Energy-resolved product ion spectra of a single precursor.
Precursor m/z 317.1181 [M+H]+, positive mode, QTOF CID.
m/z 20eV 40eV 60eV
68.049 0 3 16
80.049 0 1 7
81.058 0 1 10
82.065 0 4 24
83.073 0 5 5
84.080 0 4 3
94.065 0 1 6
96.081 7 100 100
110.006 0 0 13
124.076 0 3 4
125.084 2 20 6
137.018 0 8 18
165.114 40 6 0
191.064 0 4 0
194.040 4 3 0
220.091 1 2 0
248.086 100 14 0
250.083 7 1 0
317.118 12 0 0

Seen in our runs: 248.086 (C12H14N3OS+) tops the low-energy scan, 96.081 (C6H10N+) tops the high-energy scan.
Peak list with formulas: 248.086 C12H14N3OS+; 165.114 C8H13N4+; 137.018 C6H5N2S+; 110.006 C5H4NS+; 96.081 C6H10N+; 82.065 C5H8N+; 81.058 C5H7N+; 68.049 C4H6N+. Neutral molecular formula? C14H16N6OS. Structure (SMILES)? N#Cc1ccsc1NC(=O)CN1CCCC1Cn1cncn1.
